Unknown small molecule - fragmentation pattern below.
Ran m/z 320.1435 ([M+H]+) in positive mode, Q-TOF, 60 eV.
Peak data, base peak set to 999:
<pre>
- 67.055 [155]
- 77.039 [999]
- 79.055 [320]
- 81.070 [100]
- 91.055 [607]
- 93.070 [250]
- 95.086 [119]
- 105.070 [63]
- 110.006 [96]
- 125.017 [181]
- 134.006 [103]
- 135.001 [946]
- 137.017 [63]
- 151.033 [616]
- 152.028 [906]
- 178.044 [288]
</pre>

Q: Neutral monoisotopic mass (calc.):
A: 319.1354
Q: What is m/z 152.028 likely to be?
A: C6H6N3S+
Q: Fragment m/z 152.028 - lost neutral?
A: C10H16O2
Q: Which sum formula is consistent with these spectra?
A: C16H21N3O2S
Q: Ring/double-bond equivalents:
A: 8
Q: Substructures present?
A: aniline nitrogen, thiophene, pyrimidine
Q: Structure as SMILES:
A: CCOC1CC(Nc2ncnc3sccc23)C12CCOCC2
